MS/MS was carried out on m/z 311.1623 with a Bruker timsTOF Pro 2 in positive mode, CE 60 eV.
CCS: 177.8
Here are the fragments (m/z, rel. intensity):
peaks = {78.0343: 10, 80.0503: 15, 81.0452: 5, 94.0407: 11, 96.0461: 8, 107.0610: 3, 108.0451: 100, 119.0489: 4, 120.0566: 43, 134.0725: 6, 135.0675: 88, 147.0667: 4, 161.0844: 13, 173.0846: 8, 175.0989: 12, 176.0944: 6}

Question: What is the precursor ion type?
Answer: [M+H]+
Question: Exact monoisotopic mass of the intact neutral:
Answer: 310.1542
Question: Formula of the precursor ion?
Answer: C16H19N6O+
Question: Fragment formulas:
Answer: 135.0675 C6H7N4+, 120.0566 C6H6N3+, 108.0451 C6H6NO+
Question: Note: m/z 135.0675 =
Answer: C6H7N4+
Question: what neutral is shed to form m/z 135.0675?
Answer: C10H12N2O
Question: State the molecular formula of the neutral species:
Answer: C16H18N6O
Question: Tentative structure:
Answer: Cc1c[nH]cc1C(=O)N1CCC(Nc2ccc3nccn3n2)C1
